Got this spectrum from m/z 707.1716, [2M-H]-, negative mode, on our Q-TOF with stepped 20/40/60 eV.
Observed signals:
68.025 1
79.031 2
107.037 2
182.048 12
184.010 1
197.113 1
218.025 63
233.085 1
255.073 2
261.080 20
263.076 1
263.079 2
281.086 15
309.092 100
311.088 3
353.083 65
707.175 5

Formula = C15H16ClFN4O3
Groups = carboxylic acid; amide; benzene ring; aryl fluoride; aryl chloride
Smiles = CC(C)C(NC(=O)Cn1cc(C(=O)O)nn1)c1ccc(Cl)cc1F
Name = 1-({[1-(4-chloro-2-fluorophenyl)-2-methylpropyl]carbamoyl}methyl)-1H-1,2,3-triazole-4-carboxylic acid
